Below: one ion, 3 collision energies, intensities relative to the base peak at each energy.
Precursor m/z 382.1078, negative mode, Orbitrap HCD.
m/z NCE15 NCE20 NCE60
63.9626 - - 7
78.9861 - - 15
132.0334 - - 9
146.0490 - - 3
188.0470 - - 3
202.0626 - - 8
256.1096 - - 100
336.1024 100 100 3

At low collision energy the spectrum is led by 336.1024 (C15H18N3O4S-); at high energy, 256.1096 (C14H14N3O2-) takes over.
1. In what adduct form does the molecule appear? [M+HCOO]-
2. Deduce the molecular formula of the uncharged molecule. C15H19N3O4S
3. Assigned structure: CS(=O)(=O)C1CCCN(C(=O)c2ccc3[nH]c(=O)[nH]c3c2)CC1
